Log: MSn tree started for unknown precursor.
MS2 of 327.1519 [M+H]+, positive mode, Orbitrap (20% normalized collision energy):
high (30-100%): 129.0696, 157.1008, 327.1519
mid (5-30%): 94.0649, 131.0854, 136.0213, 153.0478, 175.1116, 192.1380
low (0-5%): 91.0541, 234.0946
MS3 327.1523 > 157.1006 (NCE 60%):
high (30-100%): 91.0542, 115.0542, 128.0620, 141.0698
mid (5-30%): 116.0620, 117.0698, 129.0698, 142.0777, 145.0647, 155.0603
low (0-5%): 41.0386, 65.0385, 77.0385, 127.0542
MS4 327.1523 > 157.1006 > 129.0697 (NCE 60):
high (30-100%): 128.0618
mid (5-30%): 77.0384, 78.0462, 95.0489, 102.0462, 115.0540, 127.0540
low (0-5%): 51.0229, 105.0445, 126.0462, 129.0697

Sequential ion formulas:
C19H23N2OS+ -(C7H10N2OS)-> C12H13+ -(C2H4)-> C10H9+
What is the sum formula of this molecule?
C19H22N2OS
Identify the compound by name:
1-phenyl-3-[(4-phenyloxan-4-yl)methyl]thiourea
Which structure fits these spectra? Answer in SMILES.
S=C(NCC1(c2ccccc2)CCOCC1)Nc1ccccc1
